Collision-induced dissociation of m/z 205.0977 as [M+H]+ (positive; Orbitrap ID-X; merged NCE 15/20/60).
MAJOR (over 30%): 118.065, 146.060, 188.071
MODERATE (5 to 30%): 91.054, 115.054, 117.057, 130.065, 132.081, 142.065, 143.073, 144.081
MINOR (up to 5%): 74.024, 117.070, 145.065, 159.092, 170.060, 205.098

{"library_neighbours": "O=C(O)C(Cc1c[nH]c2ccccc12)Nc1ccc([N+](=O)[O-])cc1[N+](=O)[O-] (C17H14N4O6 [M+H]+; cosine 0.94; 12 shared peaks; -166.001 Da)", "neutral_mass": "204.0899", "formula": "C11H12N2O2", "fragments": "188.071 C11H10NO2+; 143.073 C10H9N+; 118.065 C8H8N+", "neutral_losses": "H3N (ammonia) to 188.071", "rdbe": "7", "class": "Organoheterocyclic compounds > Indoles and derivatives > Indolyl carboxylic acids and derivatives", "smiles": "NC(Cc1c[nH]c2ccccc12)C(=O)O", "name": "tryptophan", "reported_from": "Atractylodes lancea, Solanum lycopersicum, Caenorhabditis elegans, Pisum sativum and others"}
